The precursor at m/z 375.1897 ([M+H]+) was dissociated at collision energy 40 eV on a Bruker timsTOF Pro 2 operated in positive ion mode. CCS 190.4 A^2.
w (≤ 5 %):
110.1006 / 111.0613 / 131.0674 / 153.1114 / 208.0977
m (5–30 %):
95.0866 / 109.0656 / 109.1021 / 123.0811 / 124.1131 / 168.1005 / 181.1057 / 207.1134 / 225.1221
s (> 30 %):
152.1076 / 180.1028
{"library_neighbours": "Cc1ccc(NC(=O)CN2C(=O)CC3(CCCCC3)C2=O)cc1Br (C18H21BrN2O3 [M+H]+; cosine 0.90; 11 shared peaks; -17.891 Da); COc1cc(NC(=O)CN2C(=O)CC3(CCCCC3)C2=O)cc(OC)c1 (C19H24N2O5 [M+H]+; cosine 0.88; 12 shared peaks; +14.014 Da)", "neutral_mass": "374.1817", "formula": "C18H25F3N2O3", "smiles": "O=C(CN1C(=O)CC2(CCCCC2)C1=O)NC1CCCC(C(F)(F)F)C1"}
